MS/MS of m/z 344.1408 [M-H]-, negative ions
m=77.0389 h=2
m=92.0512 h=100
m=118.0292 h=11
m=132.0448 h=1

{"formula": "C21H19N3O2", "precursor_ion": "C21H18N3O2-", "groups": "amide, benzene ring, pyridine", "smiles": "O=C(Cc1cccnc1)Nc1cccc(C(=O)NCc2ccccc2)c1", "instrument": "Bruker timsTOF Pro 2", "collision_energy": "60 eV", "ccs": "194.3"}
